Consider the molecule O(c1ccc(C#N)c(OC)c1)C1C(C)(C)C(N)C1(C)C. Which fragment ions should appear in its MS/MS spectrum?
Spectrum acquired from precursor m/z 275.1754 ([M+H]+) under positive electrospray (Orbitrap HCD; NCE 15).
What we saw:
(67.0542,7) (C5H7+)
(109.1011,100) (C8H13+)
(110.1090,23) (C8H14+)
(202.0864,48) (C12H12NO2+)
(216.1022,7) (C13H14NO2+)
(258.1491,58) (C16H20NO2+)
(275.1759,5) (C16H23N2O2+)
